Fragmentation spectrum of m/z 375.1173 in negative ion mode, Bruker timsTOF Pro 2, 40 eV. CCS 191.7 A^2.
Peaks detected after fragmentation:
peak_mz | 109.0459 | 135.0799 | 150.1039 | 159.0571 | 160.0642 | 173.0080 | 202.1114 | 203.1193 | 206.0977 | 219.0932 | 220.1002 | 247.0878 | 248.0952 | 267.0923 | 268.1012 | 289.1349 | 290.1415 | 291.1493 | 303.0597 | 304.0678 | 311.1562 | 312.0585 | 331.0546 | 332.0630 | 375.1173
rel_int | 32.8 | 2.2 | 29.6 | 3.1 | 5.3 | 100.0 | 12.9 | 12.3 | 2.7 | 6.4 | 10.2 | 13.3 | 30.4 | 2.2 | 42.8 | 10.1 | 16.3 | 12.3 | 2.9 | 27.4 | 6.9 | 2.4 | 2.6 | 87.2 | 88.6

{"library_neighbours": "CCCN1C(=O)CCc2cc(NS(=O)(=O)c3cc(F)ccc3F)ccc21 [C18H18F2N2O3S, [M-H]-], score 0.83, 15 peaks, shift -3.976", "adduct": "[M-H]-", "formula": "C19H21FN2O3S", "fragments": "202.1114 C12H14N2O-; 173.0080 C7H6FO2S-; 109.0459 C7H6F-", "smiles": "CCCN1C(=O)CCc2cc(NS(=O)(=O)c3c(C)cccc3F)ccc21", "name": "2-fluoro-6-methyl-N-(2-oxo-1-propyl-1,2,3,4-tetrahydroquinolin-6-yl)benzene-1-sulfonamide"}
